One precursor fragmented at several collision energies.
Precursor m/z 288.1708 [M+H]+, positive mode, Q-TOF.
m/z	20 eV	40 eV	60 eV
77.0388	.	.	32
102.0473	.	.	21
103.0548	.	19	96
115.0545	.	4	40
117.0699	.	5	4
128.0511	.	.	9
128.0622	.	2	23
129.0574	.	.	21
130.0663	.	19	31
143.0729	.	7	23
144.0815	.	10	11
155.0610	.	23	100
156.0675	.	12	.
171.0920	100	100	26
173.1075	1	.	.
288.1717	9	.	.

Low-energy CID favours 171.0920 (C11H11N2+), whereas high-energy CID favours 155.0610 (C10H7N2+).
Identify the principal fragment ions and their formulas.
171.0920 C11H11N2+; 156.0675 C10H8N2+; 155.0610 C10H7N2+; 144.0815 C10H10N+; 143.0729 C10H9N+; 130.0663 C9H8N+; 129.0574 C9H7N+; 77.0388 C6H5+
Neutral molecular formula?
C16H21N3O2
Suggested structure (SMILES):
C1OCCC1(CO)NCc1cccc(-c2cnn(C)c2)c1
